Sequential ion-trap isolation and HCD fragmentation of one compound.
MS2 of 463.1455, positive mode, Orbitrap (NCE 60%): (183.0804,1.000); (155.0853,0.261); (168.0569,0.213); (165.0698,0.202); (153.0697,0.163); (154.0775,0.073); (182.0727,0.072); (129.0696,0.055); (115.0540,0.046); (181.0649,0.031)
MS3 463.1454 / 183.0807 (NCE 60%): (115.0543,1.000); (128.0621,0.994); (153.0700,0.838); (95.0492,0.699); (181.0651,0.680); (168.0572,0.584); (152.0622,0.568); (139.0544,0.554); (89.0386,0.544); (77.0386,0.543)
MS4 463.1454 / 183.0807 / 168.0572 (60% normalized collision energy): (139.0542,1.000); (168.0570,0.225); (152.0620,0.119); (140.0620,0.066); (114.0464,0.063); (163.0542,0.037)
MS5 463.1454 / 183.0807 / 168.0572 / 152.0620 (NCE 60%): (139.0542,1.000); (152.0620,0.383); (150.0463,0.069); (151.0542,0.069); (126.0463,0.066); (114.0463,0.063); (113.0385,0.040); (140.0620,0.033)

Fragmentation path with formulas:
C21H21F6N2O3+, minus C8H10F6N2O2 gives C13H11O+, minus CH3 gives C12H8O+, minus O gives C12H8+
1. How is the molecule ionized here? [M+H]+
2. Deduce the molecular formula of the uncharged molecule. C21H20F6N2O3
3. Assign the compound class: Benzenoids > Benzene and substituted derivatives > Diphenylethers
4. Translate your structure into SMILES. O=C(OC(C(F)(F)F)C(F)(F)F)N1CCN(Cc2cccc(Oc3ccccc3)c2)CC1
